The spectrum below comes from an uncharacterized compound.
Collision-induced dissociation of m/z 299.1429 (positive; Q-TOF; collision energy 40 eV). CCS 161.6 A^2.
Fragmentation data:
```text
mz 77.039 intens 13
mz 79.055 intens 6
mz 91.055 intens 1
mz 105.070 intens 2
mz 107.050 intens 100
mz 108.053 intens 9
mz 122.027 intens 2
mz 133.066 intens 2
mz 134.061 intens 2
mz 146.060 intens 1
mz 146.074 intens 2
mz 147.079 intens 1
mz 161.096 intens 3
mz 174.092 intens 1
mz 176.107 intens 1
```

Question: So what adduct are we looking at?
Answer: [M+H]+
Question: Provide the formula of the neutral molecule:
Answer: C14H22N2O3S
Question: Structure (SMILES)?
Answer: CCN(C)S(=O)(=O)N(Cc1cccc(O)c1)CC1CC1
